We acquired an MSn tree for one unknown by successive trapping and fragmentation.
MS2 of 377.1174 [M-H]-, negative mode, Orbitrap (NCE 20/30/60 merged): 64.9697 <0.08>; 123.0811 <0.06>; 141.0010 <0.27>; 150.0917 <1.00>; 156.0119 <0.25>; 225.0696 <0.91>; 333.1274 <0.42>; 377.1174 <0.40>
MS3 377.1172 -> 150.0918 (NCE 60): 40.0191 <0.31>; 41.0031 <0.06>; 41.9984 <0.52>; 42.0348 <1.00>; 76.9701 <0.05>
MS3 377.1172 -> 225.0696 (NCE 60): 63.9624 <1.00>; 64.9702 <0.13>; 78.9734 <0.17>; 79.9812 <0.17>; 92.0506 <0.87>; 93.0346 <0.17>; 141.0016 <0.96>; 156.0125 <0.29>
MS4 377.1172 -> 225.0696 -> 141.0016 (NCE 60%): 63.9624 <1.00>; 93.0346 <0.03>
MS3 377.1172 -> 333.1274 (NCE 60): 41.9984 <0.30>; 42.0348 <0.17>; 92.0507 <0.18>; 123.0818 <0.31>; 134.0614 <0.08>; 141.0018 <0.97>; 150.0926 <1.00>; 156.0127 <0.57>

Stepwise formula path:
C18H21N2O5S- -(C9H9NO4S)-> C9H12NO-
C18H21N2O5S- -(C8H8O3)-> C10H13N2O2S- -(C4H8N2)-> C6H5O2S-
C18H21N2O5S- -(CO2)-> C17H21N2O3S-
Assigned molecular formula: C18H22N2O5S
Translate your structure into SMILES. CC1=C(C(=O)N2CCN(S(=O)(=O)c3ccc(C(=O)O)cc3)CC2)CCC1
